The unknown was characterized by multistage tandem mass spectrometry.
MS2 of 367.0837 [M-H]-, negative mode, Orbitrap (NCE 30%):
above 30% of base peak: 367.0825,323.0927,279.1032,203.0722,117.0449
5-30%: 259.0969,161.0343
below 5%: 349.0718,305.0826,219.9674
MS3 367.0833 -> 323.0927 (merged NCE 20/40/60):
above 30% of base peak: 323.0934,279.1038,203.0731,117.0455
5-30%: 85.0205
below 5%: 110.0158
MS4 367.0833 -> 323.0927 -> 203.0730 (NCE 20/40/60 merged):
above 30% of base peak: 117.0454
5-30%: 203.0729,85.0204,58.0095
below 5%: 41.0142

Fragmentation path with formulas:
C18H12FN4O4- -(CO2)-> C17H12FN4O2- -(C7H4O2)-> C10H8FN4-
1. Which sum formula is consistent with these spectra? C18H13FN4O4
2. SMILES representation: c1(C(=O)O)cccc(Nc2ncc(F)c(Nc3ccc(C(=O)O)cc3)n2)c1
